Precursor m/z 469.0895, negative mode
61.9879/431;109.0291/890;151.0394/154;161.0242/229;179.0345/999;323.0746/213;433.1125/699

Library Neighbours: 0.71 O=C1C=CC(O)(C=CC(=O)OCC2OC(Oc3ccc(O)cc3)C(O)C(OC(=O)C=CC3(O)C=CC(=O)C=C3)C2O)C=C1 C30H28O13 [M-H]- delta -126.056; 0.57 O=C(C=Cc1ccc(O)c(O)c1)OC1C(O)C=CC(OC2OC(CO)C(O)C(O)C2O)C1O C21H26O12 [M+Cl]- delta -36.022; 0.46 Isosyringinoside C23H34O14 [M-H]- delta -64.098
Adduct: [M+Cl]-
Formula: C21H22O10
Class: Lipids and lipid-like molecules > Saccharolipids
Name: Robustaside D
Smiles: O=C1C=CC(O)(C=CC(=O)OCC2OC(Oc3ccc(O)cc3)C(O)C(O)C2O)C=C1
Main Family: Proteaceae
Instrument: Orbitrap ID-X
Collision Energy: stepped or merged NCE 20/30/60
